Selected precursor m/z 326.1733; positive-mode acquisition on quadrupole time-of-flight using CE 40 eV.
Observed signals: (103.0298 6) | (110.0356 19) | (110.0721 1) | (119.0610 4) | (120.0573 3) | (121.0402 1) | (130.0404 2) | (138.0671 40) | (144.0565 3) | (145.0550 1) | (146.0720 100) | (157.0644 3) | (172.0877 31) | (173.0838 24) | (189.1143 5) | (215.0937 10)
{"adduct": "[M+H]+", "formula": "C16H19N7O", "smiles": "CCn1cc(NC(=O)N2CCN(c3ccc(C#N)cn3)CC2)cn1"}
